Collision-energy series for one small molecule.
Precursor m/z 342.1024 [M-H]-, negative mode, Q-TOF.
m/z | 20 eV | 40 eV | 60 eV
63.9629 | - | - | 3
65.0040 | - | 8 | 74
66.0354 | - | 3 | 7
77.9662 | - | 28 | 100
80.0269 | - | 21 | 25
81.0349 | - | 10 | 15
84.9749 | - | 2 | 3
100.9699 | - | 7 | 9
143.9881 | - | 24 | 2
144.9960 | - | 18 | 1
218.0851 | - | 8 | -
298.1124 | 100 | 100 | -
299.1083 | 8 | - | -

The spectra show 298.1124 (C14H20NO4S-) as the strongest signal at low energy, with 77.9662 (NO2S-) taking its place at high energy.
Can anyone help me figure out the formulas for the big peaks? 298.1124 C14H20NO4S-; 144.9960 C5H5O3S-; 143.9881 C5H4O3S-; 81.0349 C5H5O-; 80.0269 C5H4O-; 77.9662 NO2S-; 65.0040 C4HO-. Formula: C15H21NO6S. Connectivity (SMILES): COCC1(C2CCC2)CN(S(=O)(=O)c2cc(C(=O)O)oc2C)C1.
